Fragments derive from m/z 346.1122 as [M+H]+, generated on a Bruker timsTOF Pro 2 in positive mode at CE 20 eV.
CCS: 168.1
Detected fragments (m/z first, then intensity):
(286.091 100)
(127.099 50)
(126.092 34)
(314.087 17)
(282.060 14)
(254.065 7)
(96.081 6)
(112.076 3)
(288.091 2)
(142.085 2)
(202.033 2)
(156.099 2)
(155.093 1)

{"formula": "C15H20FNO5S", "smiles": "COCC1(C(=O)OC)CCCCN1S(=O)(=O)c1cccc(F)c1"}
